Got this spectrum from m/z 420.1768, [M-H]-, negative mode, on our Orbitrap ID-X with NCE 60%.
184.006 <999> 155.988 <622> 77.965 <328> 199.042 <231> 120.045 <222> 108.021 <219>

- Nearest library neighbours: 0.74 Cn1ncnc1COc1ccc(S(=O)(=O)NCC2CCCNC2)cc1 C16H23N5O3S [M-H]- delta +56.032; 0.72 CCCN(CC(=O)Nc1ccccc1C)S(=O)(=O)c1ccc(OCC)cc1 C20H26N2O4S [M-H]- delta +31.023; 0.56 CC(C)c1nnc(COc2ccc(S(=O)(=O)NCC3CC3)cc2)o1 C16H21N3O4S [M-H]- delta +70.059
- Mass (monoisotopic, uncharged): 421.1835
- Formula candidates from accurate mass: C21H28FN3O3S (+1.3 ppm), C16H35Cl2FN3O2P (+3.0 ppm), C17H27F3N5O2P (-3.3 ppm), C19H25F2N7S (-4.6 ppm); 69 CHNOPSFCl formulas within 5 ppm
- Empirical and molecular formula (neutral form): C21H28FN3O3S
- Give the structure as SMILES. CCCOc1ccc(S(=O)(=O)NCCN2CCN(c3ccc(F)cc3)CC2)cc1
